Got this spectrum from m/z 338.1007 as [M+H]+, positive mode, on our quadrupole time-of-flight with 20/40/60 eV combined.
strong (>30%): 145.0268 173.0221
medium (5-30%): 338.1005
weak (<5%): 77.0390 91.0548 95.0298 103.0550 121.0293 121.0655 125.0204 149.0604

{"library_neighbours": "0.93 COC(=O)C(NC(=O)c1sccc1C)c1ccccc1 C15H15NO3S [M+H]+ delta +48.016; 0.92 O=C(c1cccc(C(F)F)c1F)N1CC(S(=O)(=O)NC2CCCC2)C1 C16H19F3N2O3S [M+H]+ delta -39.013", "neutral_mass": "337.0926", "candidate_formulas": "C14H15F4NO4 (-0.9 ppm), C17H14F3NO3 (+2.5 ppm), C20H19NS2 (-7.3 ppm), C14H18F3NO3S (-7.5 ppm); 82 CHNOPSFCl formulas within 10 ppm", "formula": "C17H14F3NO3", "smiles": "O=C(NCC1COc2ccccc2O1)c1ccc(C(F)(F)F)cc1"}
